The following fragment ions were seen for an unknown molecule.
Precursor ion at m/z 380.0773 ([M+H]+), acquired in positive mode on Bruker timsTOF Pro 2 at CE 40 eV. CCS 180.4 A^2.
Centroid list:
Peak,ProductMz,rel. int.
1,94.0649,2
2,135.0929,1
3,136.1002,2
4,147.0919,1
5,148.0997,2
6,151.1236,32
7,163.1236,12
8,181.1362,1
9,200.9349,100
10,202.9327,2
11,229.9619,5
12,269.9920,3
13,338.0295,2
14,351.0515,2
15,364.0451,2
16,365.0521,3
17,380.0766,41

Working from [M+H]+: M = 380.0773 - 1.0073 = 379.0700 Da.
Elemental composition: C17H19BrFN3O, +1.2 ppm, RDBE 9.
Main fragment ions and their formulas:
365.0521 C16H17BrFN3O+, loss of a methyl radical (CH3)
229.9619 C8H6BrFNO+, loss of C9H14N2
200.9349 C7H3BrFO+, loss of C10H17N3
Likely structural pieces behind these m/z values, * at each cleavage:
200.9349 *C(=O)c1c(F)cccc1Br
Verdict: 5-(2-bromo-6-fluorobenzoyl)-1-methyl-2-(propan-2-yl)-1H,4H,5H,6H,7H-imidazo[4,5-c]pyridine, formula C17H19BrFN3O, SMILES N1(C(=O)c2c(F)cccc2Br)CCc2c(nc(C(C)C)n2C)C1.
